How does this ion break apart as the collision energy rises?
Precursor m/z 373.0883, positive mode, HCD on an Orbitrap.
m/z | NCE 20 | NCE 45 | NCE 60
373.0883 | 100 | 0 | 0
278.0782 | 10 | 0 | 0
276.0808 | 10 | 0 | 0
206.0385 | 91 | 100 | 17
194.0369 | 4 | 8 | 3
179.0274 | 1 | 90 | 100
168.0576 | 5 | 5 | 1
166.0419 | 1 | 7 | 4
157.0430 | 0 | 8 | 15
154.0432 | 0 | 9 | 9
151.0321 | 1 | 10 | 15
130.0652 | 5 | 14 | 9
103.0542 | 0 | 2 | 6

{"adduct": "[M+H]+", "formula": "C18H17ClN4OS", "smiles": "CCc1csc(-n2cc(C(=O)N3CCc4c(Cl)cccc4C3)cn2)n1"}
